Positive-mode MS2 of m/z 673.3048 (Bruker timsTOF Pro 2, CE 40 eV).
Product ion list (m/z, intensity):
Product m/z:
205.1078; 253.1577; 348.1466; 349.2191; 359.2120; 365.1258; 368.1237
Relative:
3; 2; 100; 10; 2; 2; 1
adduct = [2M+Na]+
neutral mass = 325.1572
formula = C14H23N5O2S
fragments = 348.1466 C14H23N5NaO2S+
